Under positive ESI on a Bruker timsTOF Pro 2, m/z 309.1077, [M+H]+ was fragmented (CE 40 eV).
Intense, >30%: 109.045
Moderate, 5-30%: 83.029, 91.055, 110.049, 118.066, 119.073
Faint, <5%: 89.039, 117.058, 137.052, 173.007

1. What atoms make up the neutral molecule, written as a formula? C15H17FN2O2S
2. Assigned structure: Cc1c(F)cccc1S(=O)(=O)NCC(N)c1ccccc1
